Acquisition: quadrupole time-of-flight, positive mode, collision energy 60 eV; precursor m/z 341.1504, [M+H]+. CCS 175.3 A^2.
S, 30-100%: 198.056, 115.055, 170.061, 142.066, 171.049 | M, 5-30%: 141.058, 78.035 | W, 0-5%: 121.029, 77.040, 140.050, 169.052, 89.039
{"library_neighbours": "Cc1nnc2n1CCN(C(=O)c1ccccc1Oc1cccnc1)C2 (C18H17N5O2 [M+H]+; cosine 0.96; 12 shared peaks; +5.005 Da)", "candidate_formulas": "C11H22ClFN6O3 (+1.6 ppm), C19H20N2O4 (+2.4 ppm), C11H22ClF5N4 (-6.4 ppm), C12H25FN4O2S2 (+8.3 ppm); 62 CHNOPSFCl formulas within 10 ppm", "formula": "C19H20N2O4", "precursor_ion": "C19H21N2O4+", "smiles": "c1ccncc1Oc1ccccc1C(=O)N1CC(C)C(C(=O)OC)C1"}
